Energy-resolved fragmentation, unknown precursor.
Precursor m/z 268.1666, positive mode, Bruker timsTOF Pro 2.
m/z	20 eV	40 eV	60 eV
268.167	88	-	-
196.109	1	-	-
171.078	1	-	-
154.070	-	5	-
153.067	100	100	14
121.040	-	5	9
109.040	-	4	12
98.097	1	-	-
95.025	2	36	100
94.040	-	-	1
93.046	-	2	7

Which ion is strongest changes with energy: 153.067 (C7H9N2O2+) at the low end, 95.025 (C4H3N2O+) at the high end.
Q: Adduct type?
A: [M+H]+
Q: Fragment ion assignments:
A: 153.067 C7H9N2O2+, 109.040 C5H5N2O+, 95.025 C4H3N2O+
Q: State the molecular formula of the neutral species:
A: C13H21N3O3
Q: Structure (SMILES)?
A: COCCn1ccc(C(=O)N2CCOCC(C)C2)n1
Q: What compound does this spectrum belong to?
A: 4-[1-(2-methoxyethyl)-1H-pyrazole-3-carbonyl]-6-methyl-1,4-oxazepane
